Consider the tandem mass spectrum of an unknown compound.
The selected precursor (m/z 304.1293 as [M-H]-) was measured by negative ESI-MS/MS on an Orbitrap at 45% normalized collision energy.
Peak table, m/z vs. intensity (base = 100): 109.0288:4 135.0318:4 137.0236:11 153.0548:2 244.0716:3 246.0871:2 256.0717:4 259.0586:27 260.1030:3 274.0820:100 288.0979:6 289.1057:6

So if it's [M-H]-, the molecule itself is 304.1293 + 1.0073 = 305.1366 Da.
The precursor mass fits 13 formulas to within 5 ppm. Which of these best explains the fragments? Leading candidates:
C9H20N7O3P +0.2 ppm, 93%
C10H20ClN7O2 -0.4 ppm, 89%
C13H21F2N3OS -2.5 ppm, 96%
C15H19N3O4 -3.2 ppm, 98%
Result: C15H19N3O4 (-3.2 ppm, RDBE 8). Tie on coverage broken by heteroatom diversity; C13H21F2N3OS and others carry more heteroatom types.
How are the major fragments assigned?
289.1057 C14H15N3O4-, loss of a methyl radical (CH3)
288.0979 C14H14N3O4-, loss of CH4
274.0820 C13H12N3O4-, loss of C2H6
260.1030 C13H14N3O3-, loss of C2H4O
256.0717 C13H10N3O3-, loss of C2H8O
Solution: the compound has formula C15H19N3O4 and SMILES c1c(C(=O)Nc2cc(C)nn2C)cc(OC)c(OC)c1OC.
